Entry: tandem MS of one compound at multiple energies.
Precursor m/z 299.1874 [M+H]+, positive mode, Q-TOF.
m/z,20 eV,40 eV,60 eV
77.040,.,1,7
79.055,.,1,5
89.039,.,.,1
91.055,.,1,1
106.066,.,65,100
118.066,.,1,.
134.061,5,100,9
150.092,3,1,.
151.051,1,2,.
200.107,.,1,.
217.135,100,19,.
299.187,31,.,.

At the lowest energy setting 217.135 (C13H17N2O+) is the base peak; at the highest, 106.066 (C7H8N+) is.
Question: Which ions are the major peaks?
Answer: 217.135 C13H17N2O+, 134.061 C8H8NO+, 106.066 C7H8N+
Question: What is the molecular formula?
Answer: C17H22N4O
Question: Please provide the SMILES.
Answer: Cc1cnn(C2CCCN(Cc3ccc(C(N)=O)cc3)C2)c1
